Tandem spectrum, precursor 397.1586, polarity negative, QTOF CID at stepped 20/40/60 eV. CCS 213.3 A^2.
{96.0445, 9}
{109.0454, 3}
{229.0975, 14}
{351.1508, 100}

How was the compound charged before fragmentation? [M+HCOO]-. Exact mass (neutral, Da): 352.1587. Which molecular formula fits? C21H21FN2O2. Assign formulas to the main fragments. 351.1508 C21H20FN2O2-; 229.0975 C13H13N2O2-; 96.0445 C5H6NO-. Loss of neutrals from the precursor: CH2O2 (formic acid from the adduct) to 351.1508. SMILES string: NCc1cc(C(=O)NC(CCc2cccc(F)c2)c2ccccc2)co1.
